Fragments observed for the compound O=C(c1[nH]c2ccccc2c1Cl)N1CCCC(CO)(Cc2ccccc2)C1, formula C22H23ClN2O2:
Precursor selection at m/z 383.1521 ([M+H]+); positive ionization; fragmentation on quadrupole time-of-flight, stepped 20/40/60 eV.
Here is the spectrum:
mz,rel. int. [%],ion
206.1544,100,C13H20NO+
383.1524,47,C22H24ClN2O2+
188.1438,36,C13H18N+
178.0058,25,C9H5ClNO+
91.0545,22,C7H7+
232.1335,16,C14H18NO2+
150.0109,14,C8H5ClN+
96.0811,12,C6H10N+
129.0702,11,C10H9+
105.0702,8,C8H9+
122.9998,7,
CCS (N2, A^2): 190.2
